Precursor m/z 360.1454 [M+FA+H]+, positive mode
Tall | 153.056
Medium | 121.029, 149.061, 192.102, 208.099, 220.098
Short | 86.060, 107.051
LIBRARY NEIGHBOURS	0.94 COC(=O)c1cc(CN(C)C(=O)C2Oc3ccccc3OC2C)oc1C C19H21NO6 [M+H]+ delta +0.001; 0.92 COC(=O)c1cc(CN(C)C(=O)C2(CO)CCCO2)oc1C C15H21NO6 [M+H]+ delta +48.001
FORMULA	C18H19NO4
FRAGMENTS	208.099 C11H14NO3+; 192.102 C11H14NO2+; 153.056 C8H9O3+; 121.029 C7H5O2+; 86.060 C4H8NO+
RDBE	10
SMILES	COc1ccc(C2(NC(=O)c3ccc(OC)cc3O)CC2)cc1
INSTRUMENT	Bruker timsTOF Pro 2
COLLISION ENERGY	20 eV
CCS	185.3
